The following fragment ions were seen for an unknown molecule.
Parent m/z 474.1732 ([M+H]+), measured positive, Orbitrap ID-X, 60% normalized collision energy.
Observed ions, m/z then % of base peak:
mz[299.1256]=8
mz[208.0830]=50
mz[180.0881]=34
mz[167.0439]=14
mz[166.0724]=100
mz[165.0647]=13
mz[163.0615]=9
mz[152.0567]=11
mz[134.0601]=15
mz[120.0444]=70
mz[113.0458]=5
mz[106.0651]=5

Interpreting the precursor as [M+H]+ gives M = 474.1732 - 1.0073, i.e. 473.1659 Da.
Formula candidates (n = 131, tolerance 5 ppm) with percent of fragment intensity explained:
C20H23N7O7 +0.1 ppm, 100%
C18H25F2N7O4S +0.5 ppm, 100%
C26H21F2N5O2 -0.9 ppm, 100%
C16H27F4N7OS2 +1.0 ppm, 100%
C17H23F3N9O2P -1.1 ppm, 100%
Rather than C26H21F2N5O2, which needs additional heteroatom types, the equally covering C20H23N7O7 is selected (+0.1 ppm, RDBE 13).
Explaining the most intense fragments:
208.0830 C8H10N5O2+, loss of C12H14N2O5
180.0881 C7H10N5O+, loss of C13H14N2O6
167.0439 C5H5N5O2+, loss of C15H19N2O5
166.0724 C6H8N5O+, loss of C14H16N2O6
165.0647 C6H7N5O+, loss of C14H17N2O6
163.0615 C7H7N4O+, loss of C13H17N3O6
152.0567 C5H6N5O+, loss of C15H18N2O6
134.0601 C8H8NO+, loss of C12H16N6O6
120.0444 C7H6NO+, loss of C13H18N6O6
Origin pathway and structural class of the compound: Alkaloids / Pseudoalkaloids / pteridine alkaloids
These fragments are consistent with Calcium levofolinate, C20H23N7O7 (Nc1nc(=O)c2c([nH]1)NCC(CNc1ccc(C(=O)NC(CCC(=O)O)C(=O)O)cc1)N2C=O).
